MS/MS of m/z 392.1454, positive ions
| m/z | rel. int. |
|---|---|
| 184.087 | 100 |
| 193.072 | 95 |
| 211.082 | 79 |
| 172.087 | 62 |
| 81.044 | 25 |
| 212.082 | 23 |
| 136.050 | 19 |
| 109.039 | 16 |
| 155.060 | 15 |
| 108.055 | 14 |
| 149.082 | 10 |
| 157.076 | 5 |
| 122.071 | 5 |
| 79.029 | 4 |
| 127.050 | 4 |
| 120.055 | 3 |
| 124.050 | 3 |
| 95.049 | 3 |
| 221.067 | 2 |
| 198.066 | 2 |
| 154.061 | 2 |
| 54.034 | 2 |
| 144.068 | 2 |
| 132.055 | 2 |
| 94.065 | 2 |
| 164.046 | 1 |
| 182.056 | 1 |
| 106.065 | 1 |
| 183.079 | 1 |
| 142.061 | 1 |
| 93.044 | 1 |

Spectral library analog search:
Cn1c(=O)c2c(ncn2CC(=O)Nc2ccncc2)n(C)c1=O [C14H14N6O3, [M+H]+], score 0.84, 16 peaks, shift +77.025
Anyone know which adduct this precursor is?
[M+H]+
MolecularFormula:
C19H17N7O3
Which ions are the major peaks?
212.082 C12H10N3O+, 193.072 C8H9N4O2+, 184.087 C11H10N3+, 172.087 C10H10N3+, 81.044 C4H5N2+
What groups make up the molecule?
amide; benzene ring; imidazole; pyrimidine
Compound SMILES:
Cn1c(=O)c2c(ncn2CC(=O)Nc2ccc(-c3ccccc3)nn2)n(C)c1=O
MS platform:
Orbitrap ID-X
Energy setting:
NCE 60
